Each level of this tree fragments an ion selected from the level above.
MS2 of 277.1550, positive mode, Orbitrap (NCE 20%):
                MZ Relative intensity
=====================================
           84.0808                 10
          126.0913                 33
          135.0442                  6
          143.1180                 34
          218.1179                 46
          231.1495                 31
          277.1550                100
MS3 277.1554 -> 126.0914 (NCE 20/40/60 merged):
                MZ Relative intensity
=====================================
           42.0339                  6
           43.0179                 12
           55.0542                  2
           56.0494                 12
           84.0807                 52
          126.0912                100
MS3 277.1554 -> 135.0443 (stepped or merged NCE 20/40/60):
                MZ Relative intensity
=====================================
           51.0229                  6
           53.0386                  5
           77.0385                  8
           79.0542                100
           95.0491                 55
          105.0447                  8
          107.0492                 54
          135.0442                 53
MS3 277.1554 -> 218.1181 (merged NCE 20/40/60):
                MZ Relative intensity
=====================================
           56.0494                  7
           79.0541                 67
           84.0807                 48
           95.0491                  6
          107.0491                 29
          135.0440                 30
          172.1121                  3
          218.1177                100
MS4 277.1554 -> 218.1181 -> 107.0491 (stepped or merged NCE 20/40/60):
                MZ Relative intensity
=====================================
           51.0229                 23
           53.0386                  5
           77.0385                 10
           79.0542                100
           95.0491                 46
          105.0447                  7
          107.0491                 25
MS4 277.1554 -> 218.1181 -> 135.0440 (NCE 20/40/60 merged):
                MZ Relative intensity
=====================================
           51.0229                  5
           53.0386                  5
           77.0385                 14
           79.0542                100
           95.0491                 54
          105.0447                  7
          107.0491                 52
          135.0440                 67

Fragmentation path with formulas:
C15H21N2O3+ -(C8H9NO2)-> C7H12NO+
C15H21N2O3+ -(C7H14N2O)-> C8H7O2+
C15H21N2O3+ -(C2H5NO)-> C13H16NO2+ -(C6H9NO)-> C7H7O+
C15H21N2O3+ -(C2H5NO)-> C13H16NO2+ -(C5H9N)-> C8H7O2+
1. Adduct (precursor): [M+H]+
2. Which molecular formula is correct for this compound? C15H20N2O3
3. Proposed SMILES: CC(=O)NC1CCCN(C(C(=O)O)c2ccccc2)C1
